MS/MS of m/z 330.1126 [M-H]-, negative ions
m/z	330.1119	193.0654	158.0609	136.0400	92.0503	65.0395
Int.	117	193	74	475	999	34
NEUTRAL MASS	331.1208
FORMULA	C21H17NO3
PRECURSOR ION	C21H16NO3-
FRAGMENTS	193.0654 C14H9O-, 136.0400 C7H6NO2-, 92.0503 C6H6N-
CLASS	Benzenoids > Benzene and substituted derivatives > Benzoic acids and derivatives
SMILES	CC(=CC(=O)Nc1ccccc1C(=O)O)c1ccc2ccccc2c1
INSTRUMENT	Orbitrap ID-X, MSn scans merged into one pseudo-MS2
COLLISION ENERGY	stepped or merged NCE 20/30/40/60
